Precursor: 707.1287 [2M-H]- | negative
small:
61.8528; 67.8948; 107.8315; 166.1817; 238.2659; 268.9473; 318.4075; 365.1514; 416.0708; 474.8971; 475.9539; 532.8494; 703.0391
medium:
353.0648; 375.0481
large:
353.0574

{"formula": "C15H15FN2O5S", "precursor_ion": "C30H29F2N4O10S2-", "instrument": "Bruker timsTOF Pro 2", "collision_energy": "40 eV", "ccs": "284.6"}
